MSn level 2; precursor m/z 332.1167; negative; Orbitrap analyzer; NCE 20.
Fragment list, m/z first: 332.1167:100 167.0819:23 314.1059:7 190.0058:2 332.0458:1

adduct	[M-H]-
formula	C17H20ClN3O2
precursor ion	C17H19ClN3O2-
fragments	314.1059 C17H17ClN3O-; 167.0819 C8H11N2O2-
neutral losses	H2O (water) to 314.1059
smiles	NC(=O)C1(NC(=O)Cn2ccc3ccc(Cl)cc32)CCCCC1
name	1-[2-(6-chloro-1H-indol-1-yl)acetamido]cyclohexane-1-carboxamide
